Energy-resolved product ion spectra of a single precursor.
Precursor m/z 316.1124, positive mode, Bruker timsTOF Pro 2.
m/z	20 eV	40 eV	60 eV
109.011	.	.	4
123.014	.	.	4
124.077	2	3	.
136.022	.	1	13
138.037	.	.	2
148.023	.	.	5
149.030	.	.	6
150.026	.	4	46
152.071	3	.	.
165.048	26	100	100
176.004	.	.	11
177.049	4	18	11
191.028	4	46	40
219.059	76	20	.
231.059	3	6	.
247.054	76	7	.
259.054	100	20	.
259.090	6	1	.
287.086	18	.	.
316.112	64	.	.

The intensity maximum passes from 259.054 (C13H11N2O2S+) at low energy to 165.048 (C8H9N2S+) at high energy.
Q: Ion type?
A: [M+H]+
Q: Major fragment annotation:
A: 287.086 C15H15N2O2S+; 259.054 C13H11N2O2S+; 247.054 C12H11N2O2S+; 219.059 C11H11N2OS+; 191.028 C9H7N2OS+; 177.049 C9H9N2S+; 176.004 C8H4N2OS+; 165.048 C8H9N2S+
Q: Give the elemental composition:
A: C16H17N3O2S
Q: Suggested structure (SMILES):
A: Cn1c(=NC(=O)C2CC(=O)N(C3CC3)C2)sc2ccccc21
Q: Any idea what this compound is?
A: 1-cyclopropyl-N-(3-methyl-2,3-dihydro-1,3-benzothiazol-2-ylidene)-5-oxopyrrolidine-3-carboxamide
